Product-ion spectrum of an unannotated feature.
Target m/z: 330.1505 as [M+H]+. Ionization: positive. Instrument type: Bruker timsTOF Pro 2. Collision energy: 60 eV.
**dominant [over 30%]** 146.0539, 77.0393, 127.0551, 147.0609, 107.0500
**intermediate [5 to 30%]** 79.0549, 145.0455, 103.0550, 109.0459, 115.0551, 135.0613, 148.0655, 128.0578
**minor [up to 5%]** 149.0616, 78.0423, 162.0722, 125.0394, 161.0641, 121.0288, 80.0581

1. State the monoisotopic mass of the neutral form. 329.1427
2. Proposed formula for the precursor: C19H21FNO3+
3. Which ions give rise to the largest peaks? 147.0609 C10H8F+, 146.0539 C10H7F+, 145.0455 C10H6F+, 135.0613 C9H8F+, 109.0459 C7H6F+
4. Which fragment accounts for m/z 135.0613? C9H8F+
5. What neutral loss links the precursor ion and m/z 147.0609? C9H13NO3
6. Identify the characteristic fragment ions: 109.0459 = fluorobenzyl
7. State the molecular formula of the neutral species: C19H20FNO3
8. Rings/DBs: 10
9. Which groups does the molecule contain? amide; alcohol; benzene ring; pyrrolidine; aryl fluoride
10. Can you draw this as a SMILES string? O=C(CCOc1ccccc1)N1CC(O)CC1c1cccc(F)c1
